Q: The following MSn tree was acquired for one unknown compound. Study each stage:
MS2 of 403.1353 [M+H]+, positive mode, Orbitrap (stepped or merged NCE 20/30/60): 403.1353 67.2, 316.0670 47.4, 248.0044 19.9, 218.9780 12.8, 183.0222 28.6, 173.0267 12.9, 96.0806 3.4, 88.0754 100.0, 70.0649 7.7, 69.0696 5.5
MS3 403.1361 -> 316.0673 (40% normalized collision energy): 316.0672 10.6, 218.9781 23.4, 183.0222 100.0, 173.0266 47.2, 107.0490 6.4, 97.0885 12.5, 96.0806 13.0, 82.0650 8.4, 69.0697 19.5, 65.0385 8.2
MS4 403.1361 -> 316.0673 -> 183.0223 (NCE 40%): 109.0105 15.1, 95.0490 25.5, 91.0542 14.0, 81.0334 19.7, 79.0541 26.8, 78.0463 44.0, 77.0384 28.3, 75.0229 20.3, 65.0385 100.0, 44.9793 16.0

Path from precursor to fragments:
C17H27N2O5S2+ -(C4H9NO)-> C13H18NO4S2+
State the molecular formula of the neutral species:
C17H26N2O5S2
Which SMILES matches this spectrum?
C1(C)(N2CCOCC2)CCN(S(=O)(=O)c2cccc(S(C)(=O)=O)c2)CC1
